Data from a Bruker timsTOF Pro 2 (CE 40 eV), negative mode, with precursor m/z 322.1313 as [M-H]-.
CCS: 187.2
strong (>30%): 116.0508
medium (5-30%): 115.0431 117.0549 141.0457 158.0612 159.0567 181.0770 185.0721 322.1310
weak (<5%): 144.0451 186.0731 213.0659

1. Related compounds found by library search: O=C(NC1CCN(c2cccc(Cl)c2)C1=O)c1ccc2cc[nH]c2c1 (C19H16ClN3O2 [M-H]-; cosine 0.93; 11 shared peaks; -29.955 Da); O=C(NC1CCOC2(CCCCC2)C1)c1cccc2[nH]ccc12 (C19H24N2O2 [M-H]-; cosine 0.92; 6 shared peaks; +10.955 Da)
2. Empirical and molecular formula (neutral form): C17H17N5O2
3. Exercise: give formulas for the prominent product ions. 185.0721 C11H9N2O-; 116.0508 C8H6N-; 115.0431 C8H5N-
4. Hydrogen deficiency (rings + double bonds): 12
5. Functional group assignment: amide; lactam; benzene ring; indole; pyrazole
6. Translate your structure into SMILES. Cn1cc(N2CCC(NC(=O)c3ccc4cc[nH]c4c3)C2=O)cn1
